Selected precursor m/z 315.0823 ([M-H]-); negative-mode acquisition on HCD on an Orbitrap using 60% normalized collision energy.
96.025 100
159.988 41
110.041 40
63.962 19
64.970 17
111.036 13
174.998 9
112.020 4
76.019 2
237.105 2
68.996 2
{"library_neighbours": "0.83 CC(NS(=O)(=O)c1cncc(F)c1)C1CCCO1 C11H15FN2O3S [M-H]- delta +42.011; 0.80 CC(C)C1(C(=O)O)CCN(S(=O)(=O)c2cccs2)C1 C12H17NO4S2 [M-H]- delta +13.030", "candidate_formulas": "C13H17FN2O4S (+0.9 ppm), C21H13FO2 (-1.2 ppm), C16H16F4S (-4.1 ppm), C12H22ClFO4S (-4.9 ppm); 32 CHNOPSFCl formulas within 5 ppm", "formula": "C13H17FN2O4S", "fragments": "174.998 C5H4FN2O2S-; 159.988 C5H3FNO2S-; 96.025 C5H3FN-; 64.970 HO2S-; 63.962 O2S-", "smiles": "CCC1(C(=O)O)CCN(S(=O)(=O)c2cncc(F)c2)CC1"}
